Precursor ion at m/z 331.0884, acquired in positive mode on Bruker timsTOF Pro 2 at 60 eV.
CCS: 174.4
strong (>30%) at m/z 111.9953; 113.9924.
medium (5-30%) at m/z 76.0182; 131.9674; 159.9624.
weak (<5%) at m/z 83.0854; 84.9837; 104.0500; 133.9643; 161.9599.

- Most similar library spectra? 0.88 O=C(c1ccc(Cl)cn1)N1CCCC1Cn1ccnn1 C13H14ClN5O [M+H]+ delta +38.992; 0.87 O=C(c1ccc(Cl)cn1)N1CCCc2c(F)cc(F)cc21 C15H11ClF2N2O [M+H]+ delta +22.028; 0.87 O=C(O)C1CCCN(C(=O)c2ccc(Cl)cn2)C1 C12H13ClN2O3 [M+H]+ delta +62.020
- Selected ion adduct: [M+H]+
- What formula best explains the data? C14H19ClN2O3S
- Propose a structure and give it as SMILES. CC(C(=O)NC1CCCCC1)S(=O)(=O)c1ncccc1Cl
